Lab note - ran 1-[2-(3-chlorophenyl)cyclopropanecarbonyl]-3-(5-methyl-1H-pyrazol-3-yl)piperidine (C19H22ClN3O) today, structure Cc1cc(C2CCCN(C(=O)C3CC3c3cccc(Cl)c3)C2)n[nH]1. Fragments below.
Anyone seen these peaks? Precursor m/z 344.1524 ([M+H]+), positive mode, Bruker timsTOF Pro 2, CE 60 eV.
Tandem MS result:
70.0661  58 (C4H8N+), 95.0608  164 (C5H7N2+), 97.0765  137 (C5H9N2+), 115.0547  470 (C9H7+), 116.0624  460 (C9H8+), 125.0157  32 (C7H6Cl+), 126.0471  54 (C10H6+), 135.0922  26 (C8H11N2+), 137.1078  106 (C8H13N2+), 143.0500  30 (C10H7O+), 144.0575  1000, 149.1080  60 (C9H13N2+), 151.0311  25 (C9H8Cl+), 161.0157  77 (C10H6Cl+), 164.1189  40 (C9H14N3+), 166.1344  59 (C9H16N3+)
